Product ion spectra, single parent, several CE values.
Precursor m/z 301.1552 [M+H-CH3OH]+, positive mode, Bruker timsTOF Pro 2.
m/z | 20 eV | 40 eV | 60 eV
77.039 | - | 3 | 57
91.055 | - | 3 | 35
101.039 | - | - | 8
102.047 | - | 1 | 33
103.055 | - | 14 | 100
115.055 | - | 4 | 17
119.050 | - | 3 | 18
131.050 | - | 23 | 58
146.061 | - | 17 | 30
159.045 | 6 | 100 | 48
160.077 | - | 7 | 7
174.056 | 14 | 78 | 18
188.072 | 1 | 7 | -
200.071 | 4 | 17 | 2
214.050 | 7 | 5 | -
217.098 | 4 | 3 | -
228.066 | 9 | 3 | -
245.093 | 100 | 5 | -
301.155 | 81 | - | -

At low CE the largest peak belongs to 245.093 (C13H13N2O3+); by high CE, 103.055 (C8H7+) is largest.
1. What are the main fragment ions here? 245.093 C13H13N2O3+, 200.071 C12H10NO2+, 174.056 C10H8NO2+, 159.045 C10H7O2+, 146.061 C9H8NO+, 131.050 C9H7O+, 119.050 C8H7O+, 115.055 C9H7+
2. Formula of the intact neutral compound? C18H24N2O4
3. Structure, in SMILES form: COCc1c(C(=O)N(C)CC(=O)NC(C)(C)C)oc2ccccc12
